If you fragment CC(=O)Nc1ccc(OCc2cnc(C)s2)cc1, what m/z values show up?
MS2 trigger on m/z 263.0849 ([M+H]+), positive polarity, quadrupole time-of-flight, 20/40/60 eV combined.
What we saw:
s (over 30%): 113.030, 112.022
m (5 to 30%): 263.084, 72.003, 70.995
w (up to 5%): 152.071, 109.052, 98.006
